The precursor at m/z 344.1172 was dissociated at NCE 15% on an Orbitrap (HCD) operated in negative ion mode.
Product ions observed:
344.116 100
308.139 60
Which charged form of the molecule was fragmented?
[M+Cl]-
Monoisotopic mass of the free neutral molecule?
309.1477
Which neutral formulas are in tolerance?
C18H19N3O2 (+0.2 ppm), C10H21ClFN7O (-0.7 ppm), C10H20F5N3O2 (+0.7 ppm), C8H17F2N9O2 (+1.5 ppm), C15H23ClF3N (+2.2 ppm); 13 CHNOPSFCl formulas within 5 ppm
Which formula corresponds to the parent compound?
C18H19N3O2
Key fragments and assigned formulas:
308.139 C18H18N3O2-
Which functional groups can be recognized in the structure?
lactam; urea; benzene ring
Annotated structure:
Cc1ccc(NC(=O)Nc2ccccc2)cc1N1CCCC1=O
